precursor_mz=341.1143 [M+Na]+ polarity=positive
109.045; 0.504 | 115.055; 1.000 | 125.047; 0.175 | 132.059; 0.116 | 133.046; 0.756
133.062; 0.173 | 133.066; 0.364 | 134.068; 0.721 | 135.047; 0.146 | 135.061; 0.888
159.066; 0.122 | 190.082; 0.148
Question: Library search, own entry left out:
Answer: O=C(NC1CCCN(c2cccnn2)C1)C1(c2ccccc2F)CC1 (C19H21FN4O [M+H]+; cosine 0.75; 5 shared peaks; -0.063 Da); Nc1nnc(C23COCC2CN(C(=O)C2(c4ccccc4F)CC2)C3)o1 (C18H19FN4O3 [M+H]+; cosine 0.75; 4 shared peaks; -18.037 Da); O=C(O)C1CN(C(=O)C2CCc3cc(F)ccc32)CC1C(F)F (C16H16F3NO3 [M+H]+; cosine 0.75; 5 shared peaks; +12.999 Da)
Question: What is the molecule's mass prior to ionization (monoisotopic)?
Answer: 318.1247
Question: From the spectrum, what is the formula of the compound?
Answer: C16H19ClN4O
Question: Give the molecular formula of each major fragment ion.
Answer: 190.082 C7H11N4NaO+; 159.066 C8H7N4+; 134.068 C5H9N3Na+; 115.055 C9H7+
Question: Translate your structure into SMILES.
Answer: CC1Cc2cc(Cl)ccc2N1C(=O)c1ncn(C(C)(C)C)n1
Question: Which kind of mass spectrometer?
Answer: Bruker timsTOF Pro 2
Question: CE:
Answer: 60 eV
Question: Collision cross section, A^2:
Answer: 190.4
